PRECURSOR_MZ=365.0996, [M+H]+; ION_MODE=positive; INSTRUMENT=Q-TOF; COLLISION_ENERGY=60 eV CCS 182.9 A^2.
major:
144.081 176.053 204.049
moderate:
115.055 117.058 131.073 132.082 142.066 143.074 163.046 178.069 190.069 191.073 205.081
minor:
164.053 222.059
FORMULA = C17H20N2O3S2
SMILES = Cc1cc(C)c2c(C)c(C(=O)N3CCSCC3CC(=O)O)sc2n1
